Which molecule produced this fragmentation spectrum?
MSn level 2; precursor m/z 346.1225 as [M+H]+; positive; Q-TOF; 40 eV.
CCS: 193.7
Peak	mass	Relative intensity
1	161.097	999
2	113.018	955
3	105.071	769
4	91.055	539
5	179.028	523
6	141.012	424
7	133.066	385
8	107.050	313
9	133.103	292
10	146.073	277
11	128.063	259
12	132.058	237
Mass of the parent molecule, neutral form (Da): 345.1147
What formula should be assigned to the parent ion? C17H20N3O3S+
State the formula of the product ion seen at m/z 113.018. C4H5N2S+
Best-fit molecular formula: C17H19N3O3S
From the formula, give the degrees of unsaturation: 10
Structure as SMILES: o1c(C2CC2C)ccc1C1CC1C(=O)Nc1nc(CC(N)=O)cs1
